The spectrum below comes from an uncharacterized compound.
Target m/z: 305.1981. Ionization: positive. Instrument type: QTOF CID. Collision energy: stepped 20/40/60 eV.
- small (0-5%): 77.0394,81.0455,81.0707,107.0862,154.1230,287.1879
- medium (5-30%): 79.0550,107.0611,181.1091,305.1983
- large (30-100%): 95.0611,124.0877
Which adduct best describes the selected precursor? [M+H]+. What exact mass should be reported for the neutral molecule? 304.1899. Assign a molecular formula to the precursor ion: C16H25N4O2+. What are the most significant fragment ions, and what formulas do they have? 181.1091 C8H13N4O+; 124.0877 C6H10N3+; 107.0611 C6H7N2+; 95.0611 C5H7N2+; 79.0550 C6H7+. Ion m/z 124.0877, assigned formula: C6H10N3+. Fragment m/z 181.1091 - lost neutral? C8H12O. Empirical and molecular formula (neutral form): C16H24N4O2. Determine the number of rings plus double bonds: 7. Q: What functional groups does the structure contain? amide, imidazole. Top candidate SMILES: O=C(CCC1CCCC1)NCC(=O)N1CC(c2ncc[nH]2)C1.
